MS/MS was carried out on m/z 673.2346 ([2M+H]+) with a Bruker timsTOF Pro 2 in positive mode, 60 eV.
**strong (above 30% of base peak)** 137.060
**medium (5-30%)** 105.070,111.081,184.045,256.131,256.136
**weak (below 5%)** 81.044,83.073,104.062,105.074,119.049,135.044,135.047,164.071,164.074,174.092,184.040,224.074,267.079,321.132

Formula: C16H20N2O4S
Fragments: 164.071 C9H10NO2+; 137.060 C8H9O2+; 135.044 C8H7O2+; 119.049 C8H7O+; 111.081 C7H11O+; 105.070 C8H9+; 104.062 C8H8+
Smiles: Cc1oc(C)c(C(=O)NCc2ccc(CS(N)(=O)=O)cc2)c1C
Name: 2,4,5-trimethyl-N-{[4-(sulfamoylmethyl)phenyl]methyl}furan-3-carboxamide
